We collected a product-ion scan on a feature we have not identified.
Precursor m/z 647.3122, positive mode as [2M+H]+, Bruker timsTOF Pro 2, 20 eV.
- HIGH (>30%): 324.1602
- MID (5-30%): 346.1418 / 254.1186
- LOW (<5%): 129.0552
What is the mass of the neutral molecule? 323.1521. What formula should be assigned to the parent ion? C40H43N2O6+. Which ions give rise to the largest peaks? 324.1602 C20H22NO3+, 254.1186 C16H16NO2+. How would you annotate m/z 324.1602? C20H22NO3+. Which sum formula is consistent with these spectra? C20H21NO3. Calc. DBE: 11. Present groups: ester; amide; benzene ring. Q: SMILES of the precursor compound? CC(C)C(=O)OCC(=O)N1c2ccccc2CCc2ccccc21.
